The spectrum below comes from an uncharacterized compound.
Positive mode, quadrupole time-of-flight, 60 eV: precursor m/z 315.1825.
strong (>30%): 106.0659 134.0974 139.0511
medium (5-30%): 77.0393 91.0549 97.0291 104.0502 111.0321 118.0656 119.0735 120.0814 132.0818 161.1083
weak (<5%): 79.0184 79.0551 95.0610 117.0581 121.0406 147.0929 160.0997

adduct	[M+H]+
neutral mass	314.1743
precursor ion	C17H23N4O2+
fragments	139.0511 C6H7N2O2+; 134.0974 C9H12N+; 106.0659 C7H8N+
diagnostic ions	77.0393 = phenyl
formula	C17H22N4O2
rdbe	9
groups	carboxylic acid; tertiary amine; aniline nitrogen; benzene ring; piperazine; pyrazole
smiles	CC1CN(Cc2cc(C(=O)O)nn2C)CCN1c1ccccc1
